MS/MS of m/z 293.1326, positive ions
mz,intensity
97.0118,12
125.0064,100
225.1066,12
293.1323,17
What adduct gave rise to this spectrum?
[M+H]+
Deduce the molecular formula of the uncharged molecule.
C15H20N2O2S
Loss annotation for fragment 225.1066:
C4H4O
Detected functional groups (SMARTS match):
amide; thiophene
Give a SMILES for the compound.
Cc1cscc1C(=O)N1CCCN(C(=O)C2CC2)CC1
Assigned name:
1-cyclopropanecarbonyl-4-(4-methylthiophene-3-carbonyl)-1,4-diazepane
Instrument:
Bruker timsTOF Pro 2
Energy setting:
20/40/60 eV combined
Collision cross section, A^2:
161.5
